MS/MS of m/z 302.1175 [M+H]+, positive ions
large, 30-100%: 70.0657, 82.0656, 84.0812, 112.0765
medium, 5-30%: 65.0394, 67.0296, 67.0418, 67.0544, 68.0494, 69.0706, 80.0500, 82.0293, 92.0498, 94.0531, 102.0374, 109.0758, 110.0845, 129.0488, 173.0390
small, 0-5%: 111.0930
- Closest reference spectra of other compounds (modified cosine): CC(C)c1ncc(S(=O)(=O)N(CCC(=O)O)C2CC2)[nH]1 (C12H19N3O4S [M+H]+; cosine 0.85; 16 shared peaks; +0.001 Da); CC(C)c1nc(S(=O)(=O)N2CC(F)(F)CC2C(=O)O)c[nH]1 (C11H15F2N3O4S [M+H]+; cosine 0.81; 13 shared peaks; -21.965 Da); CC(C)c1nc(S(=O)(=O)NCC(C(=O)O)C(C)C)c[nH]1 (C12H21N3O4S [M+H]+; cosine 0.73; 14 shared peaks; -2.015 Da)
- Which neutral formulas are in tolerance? C12H19N3O4S (+2.0 ppm), C11H24ClNO4S (-4.1 ppm), C11H22F2NO2PS (+8.4 ppm); 42 CHNOPSFCl formulas within 10 ppm
- Best-fit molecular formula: C12H19N3O4S
- Diagnostic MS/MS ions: 84.0812 = tetrahydropyridinium (piperidine type)
- Key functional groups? carboxylic acid; sulfonamide; piperidine; imidazole
- Molecular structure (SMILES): CC(C)c1nc(S(=O)(=O)N2CCCC(C(=O)O)C2)c[nH]1
- Instrument: Bruker timsTOF Pro 2
- Collision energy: 60 eV
- CCS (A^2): 165.4
